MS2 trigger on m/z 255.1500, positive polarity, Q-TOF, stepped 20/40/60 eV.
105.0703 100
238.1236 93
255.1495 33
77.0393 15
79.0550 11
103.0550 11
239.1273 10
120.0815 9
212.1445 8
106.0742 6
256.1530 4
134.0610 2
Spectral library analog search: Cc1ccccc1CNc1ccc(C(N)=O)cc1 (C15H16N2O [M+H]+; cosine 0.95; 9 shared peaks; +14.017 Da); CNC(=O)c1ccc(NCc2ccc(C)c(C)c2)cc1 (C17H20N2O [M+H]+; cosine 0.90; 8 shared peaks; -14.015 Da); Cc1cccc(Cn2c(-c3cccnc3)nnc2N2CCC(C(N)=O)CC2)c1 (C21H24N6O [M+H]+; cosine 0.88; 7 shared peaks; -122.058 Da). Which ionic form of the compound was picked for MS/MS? [M+H]+. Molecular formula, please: C16H18N2O. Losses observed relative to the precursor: H3N (ammonia) to 238.1236; CHNO (isocyanic acid) to 212.1445. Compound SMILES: c1cc(C)cc(CNc2ccc(C(N)=O)c(C)c2)c1.
